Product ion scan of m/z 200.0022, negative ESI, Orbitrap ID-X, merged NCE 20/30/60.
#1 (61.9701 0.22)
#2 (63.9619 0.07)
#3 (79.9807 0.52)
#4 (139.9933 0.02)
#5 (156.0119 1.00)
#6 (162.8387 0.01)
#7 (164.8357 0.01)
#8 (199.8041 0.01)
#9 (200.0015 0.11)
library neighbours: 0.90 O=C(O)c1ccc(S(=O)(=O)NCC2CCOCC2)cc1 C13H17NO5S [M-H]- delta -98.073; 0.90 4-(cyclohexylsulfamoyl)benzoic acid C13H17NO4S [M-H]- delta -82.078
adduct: [M-H]-
formula: C7H7NO4S
precursor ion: C7H6NO4S-
fragments: 156.0119 C6H6NO2S-; 79.9807 H2NO2S-; 61.9701 NOS-
rdbe: 5
class: Benzenoids > Benzene and substituted derivatives > Benzenesulfonamides
groups: carboxylic acid, sulfonamide, benzene ring
smiles: NS(=O)(=O)c1ccc(C(=O)O)cc1
name: 4-Sulfamoylbenzoic acid
